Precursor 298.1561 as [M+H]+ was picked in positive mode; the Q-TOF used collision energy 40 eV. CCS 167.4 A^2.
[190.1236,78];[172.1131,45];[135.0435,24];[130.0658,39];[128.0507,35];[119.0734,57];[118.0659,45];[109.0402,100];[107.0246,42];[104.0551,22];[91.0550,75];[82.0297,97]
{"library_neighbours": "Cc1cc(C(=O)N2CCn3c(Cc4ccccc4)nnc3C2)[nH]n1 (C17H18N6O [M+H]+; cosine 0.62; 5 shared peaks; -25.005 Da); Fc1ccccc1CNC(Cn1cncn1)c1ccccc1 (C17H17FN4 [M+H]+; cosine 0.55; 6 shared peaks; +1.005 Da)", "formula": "C17H19N3O2", "fragments": "190.1236 C12H16NO+; 119.0734 C8H9N+; 109.0402 C5H5N2O+; 91.0550 C7H7+; 82.0297 C4H4NO+", "name": "5,5-dimethyl-2-phenyl-4-(pyrimidine-5-carbonyl)morpholine", "smiles": "CC1(C)COC(c2ccccc2)CN1C(=O)c1cncnc1"}
